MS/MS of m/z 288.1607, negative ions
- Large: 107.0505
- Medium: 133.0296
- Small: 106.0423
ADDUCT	[M-H]-
CANDIDATE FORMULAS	C17H23NO3 (+0.6 ppm), C7H21F2N7O3 (+2.0 ppm), C11H24N5O2P (+4.2 ppm); 12 CHNOPSFCl formulas within 10 ppm
FORMULA	C17H23NO3
GROUPS	amide; phenol; benzene ring
SMILES	CC1(C)C(NC(=O)Cc2ccccc2O)C2CCCOC21
NAME	N-{8,8-dimethyl-2-oxabicyclo[4.2.0]octan-7-yl}-2-(2-hydroxyphenyl)acetamide
INSTRUMENT	Bruker timsTOF Pro 2
COLLISION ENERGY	40 eV
CCS	168.2
